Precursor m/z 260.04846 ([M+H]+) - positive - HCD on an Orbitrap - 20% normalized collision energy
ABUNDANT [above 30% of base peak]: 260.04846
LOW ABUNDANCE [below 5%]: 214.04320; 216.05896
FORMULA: C12H9N3O2S
SMILES: n1cscc1-c1[nH]c2ccccc2[n+]1CC(=O)[O-]
NAME: [2-(1,3-thiazol-4-yl)-1H-benzimidazol-1-yl]acetic acid
